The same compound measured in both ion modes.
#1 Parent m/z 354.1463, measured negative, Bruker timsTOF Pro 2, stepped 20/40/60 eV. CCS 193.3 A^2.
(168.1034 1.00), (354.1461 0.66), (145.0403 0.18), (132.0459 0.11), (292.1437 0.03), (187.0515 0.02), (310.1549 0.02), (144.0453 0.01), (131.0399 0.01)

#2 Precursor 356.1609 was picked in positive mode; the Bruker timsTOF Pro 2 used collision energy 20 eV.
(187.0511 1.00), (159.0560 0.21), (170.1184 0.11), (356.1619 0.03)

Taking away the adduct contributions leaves 355.1536 from 354.1463 as [M-H]-, 355.1536 from 356.1609 as [M+H]+.
formula: C19H21N3O4
fragments: from the [M-H]- precursor, 168.1034 C9H14NO2-, 145.0403 C8H5N2O-
smiles: O=C(O)C1CC2CCCCC2N1C(=O)Cn1ncc2ccccc2c1=O
